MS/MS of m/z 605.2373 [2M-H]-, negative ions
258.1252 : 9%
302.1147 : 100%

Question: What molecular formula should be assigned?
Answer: C15H17N3O4
Question: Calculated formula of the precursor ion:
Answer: C30H33N6O8-
Question: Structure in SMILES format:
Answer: CCc1nn(C)cc1C(=O)N1CCc2occc2C1C(=O)O
Question: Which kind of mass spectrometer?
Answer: Bruker timsTOF Pro 2
Question: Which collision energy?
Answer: 20 eV
Question: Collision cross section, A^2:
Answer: 241.1
